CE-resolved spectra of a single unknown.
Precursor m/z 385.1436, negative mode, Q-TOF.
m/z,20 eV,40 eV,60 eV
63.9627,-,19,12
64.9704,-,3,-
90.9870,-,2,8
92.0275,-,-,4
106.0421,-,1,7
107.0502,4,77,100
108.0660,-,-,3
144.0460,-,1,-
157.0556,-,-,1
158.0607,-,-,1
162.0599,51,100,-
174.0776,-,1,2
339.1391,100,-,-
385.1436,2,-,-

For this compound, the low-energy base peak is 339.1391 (C16H23N2O4S-) and the high-energy base peak is 107.0502 (C7H7O-).
ADDUCT: [M+HCOO]-
FRAGMENTS: 339.1391 C16H23N2O4S-; 162.0599 C6H12NO2S-; 107.0502 C7H7O-; 63.9627 O2S-
FORMULA: C16H24N2O4S
SMILES: C1CN(C(=O)NCCOc2cccc(C)c2)CCC(C)S1(=O)=O
